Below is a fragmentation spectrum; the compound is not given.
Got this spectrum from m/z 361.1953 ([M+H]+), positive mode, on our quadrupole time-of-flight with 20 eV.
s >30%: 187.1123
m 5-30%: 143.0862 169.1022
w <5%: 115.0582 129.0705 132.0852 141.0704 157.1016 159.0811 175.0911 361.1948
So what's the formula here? C20H28N2O2S
Output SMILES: CCSC1(CNC(=O)NC2c3ccccc3CC23CCOCC3)CC1
Q: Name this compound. 1-{1,3-dihydrospiro[indene-2,4'-oxan]-3-yl}-3-{[1-(ethylsulfanyl)cyclopropyl]methyl}urea
